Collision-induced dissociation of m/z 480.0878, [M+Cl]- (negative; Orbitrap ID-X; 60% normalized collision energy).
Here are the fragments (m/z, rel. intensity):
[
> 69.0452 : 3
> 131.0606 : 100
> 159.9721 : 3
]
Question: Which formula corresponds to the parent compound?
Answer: C20H21Cl2N7O
Question: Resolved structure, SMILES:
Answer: Cc1ccc(-n2nnnc2CN2CCN(C(=O)Nc3ccc(Cl)c(Cl)c3)CC2)cc1
